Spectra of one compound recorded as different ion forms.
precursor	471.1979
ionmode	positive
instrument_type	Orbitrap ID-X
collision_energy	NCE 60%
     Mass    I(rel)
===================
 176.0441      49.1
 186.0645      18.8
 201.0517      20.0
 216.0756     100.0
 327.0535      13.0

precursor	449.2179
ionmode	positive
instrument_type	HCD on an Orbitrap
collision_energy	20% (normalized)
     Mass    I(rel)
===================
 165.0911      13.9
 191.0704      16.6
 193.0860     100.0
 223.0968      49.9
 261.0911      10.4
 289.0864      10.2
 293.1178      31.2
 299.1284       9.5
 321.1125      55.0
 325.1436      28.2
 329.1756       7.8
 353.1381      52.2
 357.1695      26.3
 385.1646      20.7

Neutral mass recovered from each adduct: 448.2087 from 471.1979 as [M+Na]+, 448.2106 from 449.2179 as [M+H]+.
1. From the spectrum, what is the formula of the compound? C24H32O8
2. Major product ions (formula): from the [M+Na]+ precursor, 216.0756 C11H13NaO3+, 201.0517 C10H10NaO3+, 186.0645 C10H11NaO2+, 176.0441 C8H9NaO3+
3. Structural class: Organooxygen compounds
4. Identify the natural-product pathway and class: Shikimates and Phenylpropanoids / Lignans / Neolignans
5. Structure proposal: C=CCC12C=C(OC)C(=O)C(OC)(OC)C1C1C(C=CC)=CC2(OC)C(=O)C1(OC)OC
6. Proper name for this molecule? Isoasatone A
7. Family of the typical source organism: Aristolochiaceae
